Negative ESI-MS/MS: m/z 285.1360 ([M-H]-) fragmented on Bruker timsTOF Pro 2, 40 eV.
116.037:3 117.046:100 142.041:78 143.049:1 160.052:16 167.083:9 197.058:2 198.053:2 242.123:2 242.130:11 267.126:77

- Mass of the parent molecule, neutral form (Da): 286.1430
- Write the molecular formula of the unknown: C15H18N4O2
- Annotate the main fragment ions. 267.126 C15H15N4O-, 242.130 C14H16N3O-, 160.052 C8H6N3O-, 142.041 C8H4N3-, 117.046 C7H5N2-
- Predicted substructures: amide; pyridine; piperidine
- What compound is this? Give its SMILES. CC1CCN(C(=O)c2cc3cccnc3[nH]2)C(C(N)=O)C1
